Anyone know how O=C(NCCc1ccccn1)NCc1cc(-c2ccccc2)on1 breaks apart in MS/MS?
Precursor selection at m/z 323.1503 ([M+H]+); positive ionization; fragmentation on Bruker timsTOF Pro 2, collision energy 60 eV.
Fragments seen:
77.0394 | 4 C6H5+
78.0348 | 20 C5H4N+
93.0578 | 5 C6H7N+
94.0659 | 5 C6H8N+
105.0343 | 3
106.0659 | 100 C7H8N+
149.0717 | 6 C8H9N2O+
CCS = 180.3
